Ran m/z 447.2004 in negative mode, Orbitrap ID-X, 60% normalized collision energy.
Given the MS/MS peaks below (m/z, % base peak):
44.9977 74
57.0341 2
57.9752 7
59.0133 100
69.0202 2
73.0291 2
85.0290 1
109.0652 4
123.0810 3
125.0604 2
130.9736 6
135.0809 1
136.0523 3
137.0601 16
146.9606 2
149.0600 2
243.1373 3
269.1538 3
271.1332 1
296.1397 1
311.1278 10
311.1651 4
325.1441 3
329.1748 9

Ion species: [M+HCOO]-. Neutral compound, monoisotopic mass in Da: 402.2042. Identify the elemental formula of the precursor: C24H31O8-. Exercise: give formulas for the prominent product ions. 137.0601 C8H9O2-, 59.0133 C2H3O2-, 44.9977 CHO2-. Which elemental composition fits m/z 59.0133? C2H3O2-. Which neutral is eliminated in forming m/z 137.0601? C16H22O6. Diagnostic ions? 59.0133 = acetate or sugar cross-ring ion. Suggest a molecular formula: C23H30O6. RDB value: 9. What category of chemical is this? Lipids and lipid-like molecules > Steroids and steroid derivatives > Pregnane steroids. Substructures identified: ester, ketone, alcohol, steroid-type tetracycle. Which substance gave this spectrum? Cortisone acetate. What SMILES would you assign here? C1(O)(C(=O)COC(C)=O)CCC2C3CCC4=CC(=O)CCC4(C)C3C(=O)CC21C.
